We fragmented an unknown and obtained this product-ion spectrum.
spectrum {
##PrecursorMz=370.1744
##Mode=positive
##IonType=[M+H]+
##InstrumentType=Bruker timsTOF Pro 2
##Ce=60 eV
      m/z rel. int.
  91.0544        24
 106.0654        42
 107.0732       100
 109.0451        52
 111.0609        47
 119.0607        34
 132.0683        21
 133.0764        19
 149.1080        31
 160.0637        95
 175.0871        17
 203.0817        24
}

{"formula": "C18H22F3N3O2", "smiles": "CC1C(=O)Nc2cc(C(=O)NC(C3CCCC3)C(F)(F)F)ccc2N1C"}
